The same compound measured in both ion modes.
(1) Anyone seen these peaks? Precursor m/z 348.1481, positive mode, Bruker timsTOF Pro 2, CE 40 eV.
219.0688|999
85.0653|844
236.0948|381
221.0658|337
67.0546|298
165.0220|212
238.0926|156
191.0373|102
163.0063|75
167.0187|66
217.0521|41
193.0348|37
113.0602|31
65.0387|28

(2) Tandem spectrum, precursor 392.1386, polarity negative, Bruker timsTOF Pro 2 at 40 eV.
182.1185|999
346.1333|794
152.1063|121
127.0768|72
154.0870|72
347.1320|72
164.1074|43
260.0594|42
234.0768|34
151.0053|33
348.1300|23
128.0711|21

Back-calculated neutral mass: 347.1408 from 348.1481 as [M+H]+; 347.1404 from 392.1386 as [M+HCOO]-.
{"formula": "C18H22ClN3O2", "fragments": "from the [M+H]+ precursor, 236.0948 C12H15ClN3+; 219.0688 C12H12ClN2+; 165.0220 C8H6ClN2+; 85.0653 C5H9O+; 67.0546 C5H7+", "smiles": "N#Cc1ccc(N2CCC(NC(=O)C3CCOCC3)CC2)cc1Cl"}
